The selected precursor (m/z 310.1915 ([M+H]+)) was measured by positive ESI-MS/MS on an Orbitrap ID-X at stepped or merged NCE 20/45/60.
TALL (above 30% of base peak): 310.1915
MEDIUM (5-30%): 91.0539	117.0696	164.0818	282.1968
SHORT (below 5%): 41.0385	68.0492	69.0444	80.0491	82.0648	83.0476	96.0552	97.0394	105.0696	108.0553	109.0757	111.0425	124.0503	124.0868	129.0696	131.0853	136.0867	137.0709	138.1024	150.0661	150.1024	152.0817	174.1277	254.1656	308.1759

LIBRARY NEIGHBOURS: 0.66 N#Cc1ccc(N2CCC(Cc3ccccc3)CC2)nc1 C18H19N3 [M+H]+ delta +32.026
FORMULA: C19H23N3O
FRAGMENTS: 282.1968 C18H24N3+; 164.0818 C8H10N3O+; 91.0539 C7H7+
NEUTRAL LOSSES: CO (carbon monoxide) to 282.1968
DIAGNOSTIC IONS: 91.0539 = benzyl/tropylium
GROUPS: benzene ring; piperidine
SMILES: C1(n2ccnc(N3CCC(Cc4ccccc4)CC3)c2=O)CC1
